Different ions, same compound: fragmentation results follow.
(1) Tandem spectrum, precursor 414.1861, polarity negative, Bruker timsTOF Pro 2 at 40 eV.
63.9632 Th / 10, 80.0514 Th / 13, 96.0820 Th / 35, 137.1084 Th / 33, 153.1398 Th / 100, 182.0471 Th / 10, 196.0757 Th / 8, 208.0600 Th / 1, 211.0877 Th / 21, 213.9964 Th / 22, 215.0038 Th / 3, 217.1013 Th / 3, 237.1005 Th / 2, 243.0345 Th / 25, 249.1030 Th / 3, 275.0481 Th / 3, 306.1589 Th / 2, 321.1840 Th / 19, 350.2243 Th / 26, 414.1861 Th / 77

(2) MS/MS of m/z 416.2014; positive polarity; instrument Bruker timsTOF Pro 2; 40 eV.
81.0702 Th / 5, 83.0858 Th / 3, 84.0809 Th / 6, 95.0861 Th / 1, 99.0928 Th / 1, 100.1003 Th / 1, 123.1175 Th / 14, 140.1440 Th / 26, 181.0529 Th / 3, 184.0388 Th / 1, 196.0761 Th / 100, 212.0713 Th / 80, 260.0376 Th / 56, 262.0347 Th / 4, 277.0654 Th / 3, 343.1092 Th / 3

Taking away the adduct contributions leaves 415.1934 from 414.1861 as [M-H]-, 415.1941 from 416.2014 as [M+H]+.
{"formula": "C22H29N3O3S", "fragments": "from the [M+H]+ precursor, 260.0376 C13H10NO3S+, 196.0761 C13H10NO+, 140.1440 C9H18N+, 123.1175 C9H15+, 84.0809 C5H10N+", "smiles": "CCN1C(=O)c2cccc3c(S(=O)(=O)NC4CC(C)(C)NC(C)(C)C4)ccc1c23"}
